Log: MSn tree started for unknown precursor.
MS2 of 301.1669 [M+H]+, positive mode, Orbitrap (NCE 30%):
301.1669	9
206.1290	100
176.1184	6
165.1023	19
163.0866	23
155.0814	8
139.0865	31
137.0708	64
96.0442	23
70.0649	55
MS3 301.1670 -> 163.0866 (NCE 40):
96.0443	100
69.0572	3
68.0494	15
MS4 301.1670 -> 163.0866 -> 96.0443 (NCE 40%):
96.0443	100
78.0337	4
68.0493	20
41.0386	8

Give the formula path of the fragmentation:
C16H21N4O2+ -(C7H10N2O)-> C9H11N2O+ -(C4H5N)-> C5H6NO+
1. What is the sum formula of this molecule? C16H20N4O2
2. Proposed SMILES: c1cncc(OC2CCN(Cc3n[nH]c4c3COCC4)C2)c1
